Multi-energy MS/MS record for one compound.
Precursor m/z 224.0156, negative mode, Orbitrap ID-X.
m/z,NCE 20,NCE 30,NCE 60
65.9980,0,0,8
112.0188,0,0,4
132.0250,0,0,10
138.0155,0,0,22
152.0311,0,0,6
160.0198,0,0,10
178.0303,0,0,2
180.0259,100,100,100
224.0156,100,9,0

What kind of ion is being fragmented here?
[M-H]-
For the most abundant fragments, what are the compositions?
180.0259 C9H4F2NO-
Predicted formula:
C10H5F2NO3
Structure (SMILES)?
O=C(O)c1c[nH]c2cc(F)c(F)cc2c1=O
